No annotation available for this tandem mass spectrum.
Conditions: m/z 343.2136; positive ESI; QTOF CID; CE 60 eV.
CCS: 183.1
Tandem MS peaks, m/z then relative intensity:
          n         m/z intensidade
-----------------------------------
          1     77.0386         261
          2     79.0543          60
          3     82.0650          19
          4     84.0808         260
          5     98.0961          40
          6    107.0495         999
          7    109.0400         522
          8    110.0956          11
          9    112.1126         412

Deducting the [M+H]+ adduct from the precursor gives 343.2136 - 1.0073 = 342.2063 Da.
formula_candidates=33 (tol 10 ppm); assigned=C19H26N4O2; error=+2.2 ppm; rdbe=9
My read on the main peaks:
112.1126 C7H14N+, loss of C12H13N3O2
109.0400 C5H5N2O+, loss of C14H22N2O
107.0495 C7H7O+, loss of C12H20N4O; hydroxybenzyl
84.0808 C5H10N+, loss of C14H17N3O2
77.0386 C6H5+, loss of C13H22N4O2; phenyl
Portions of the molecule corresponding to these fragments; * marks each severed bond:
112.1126 *CC1CCCN1CC
109.0400 *C(=O)c1cn[nH]c1C
107.0495 *Cc1ccc(O)cc1
77.0386 *c1ccc(*)cc1
The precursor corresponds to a C19H26N4O2 species with structure CCN1CCCC1CN(Cc1ccc(O)cc1)C(=O)c1cn[nH]c1C.
